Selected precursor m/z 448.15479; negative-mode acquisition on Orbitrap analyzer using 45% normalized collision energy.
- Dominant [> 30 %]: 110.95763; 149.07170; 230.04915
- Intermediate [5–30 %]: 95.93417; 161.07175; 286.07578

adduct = [M-H]-
formula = C24H24ClN5O2
precursor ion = C24H23ClN5O2-
smiles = CC(=O)Nc1ccc(NC(=O)C2CCCN(c3ccc(-c4ccc(Cl)cc4)nn3)C2)cc1
